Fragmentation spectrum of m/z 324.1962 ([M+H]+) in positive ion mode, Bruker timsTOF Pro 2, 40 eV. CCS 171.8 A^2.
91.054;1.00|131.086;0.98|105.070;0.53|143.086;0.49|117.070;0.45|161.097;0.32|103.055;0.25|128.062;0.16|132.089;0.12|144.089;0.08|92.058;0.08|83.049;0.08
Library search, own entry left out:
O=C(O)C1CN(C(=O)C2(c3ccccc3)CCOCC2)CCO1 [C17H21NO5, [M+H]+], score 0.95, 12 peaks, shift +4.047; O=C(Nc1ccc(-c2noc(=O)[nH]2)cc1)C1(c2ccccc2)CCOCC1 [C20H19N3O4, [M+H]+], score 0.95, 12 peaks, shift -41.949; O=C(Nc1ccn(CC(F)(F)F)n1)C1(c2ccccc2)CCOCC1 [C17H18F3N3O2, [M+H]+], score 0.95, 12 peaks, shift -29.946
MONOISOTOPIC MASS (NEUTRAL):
323.1885
What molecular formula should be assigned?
C21H25NO2
Q: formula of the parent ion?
C21H26NO2+
Which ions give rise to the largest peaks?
131.086 C10H11+, 105.070 C8H9+, 91.054 C7H7+
What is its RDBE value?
10
Give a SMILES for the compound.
O=C(NCCCc1ccccc1)C1(c2ccccc2)CCOCC1
